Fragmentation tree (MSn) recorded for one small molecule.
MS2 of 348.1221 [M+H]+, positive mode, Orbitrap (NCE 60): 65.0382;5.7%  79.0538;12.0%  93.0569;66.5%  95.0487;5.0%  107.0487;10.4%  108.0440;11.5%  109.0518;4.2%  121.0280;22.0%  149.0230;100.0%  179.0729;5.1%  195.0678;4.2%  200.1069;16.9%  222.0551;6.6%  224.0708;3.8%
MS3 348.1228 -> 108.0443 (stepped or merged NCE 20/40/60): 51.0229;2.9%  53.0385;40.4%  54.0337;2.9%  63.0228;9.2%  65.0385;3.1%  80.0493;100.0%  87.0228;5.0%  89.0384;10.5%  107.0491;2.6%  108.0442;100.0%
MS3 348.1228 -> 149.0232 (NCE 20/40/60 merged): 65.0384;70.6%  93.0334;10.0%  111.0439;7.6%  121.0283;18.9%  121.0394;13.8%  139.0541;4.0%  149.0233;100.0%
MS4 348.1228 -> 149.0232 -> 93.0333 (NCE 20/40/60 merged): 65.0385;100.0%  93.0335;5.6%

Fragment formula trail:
C21H18NO4+ -(C15H12O3)-> C6H6NO+
C21H18NO4+ -(C13H13NO)-> C8H5O3+ -(C2O2)-> C6H5O+
FORMULA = C21H17NO4
SMILES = Cc1ccc(Oc2ccc(NC(=O)c3ccccc3C(=O)O)cc2)cc1
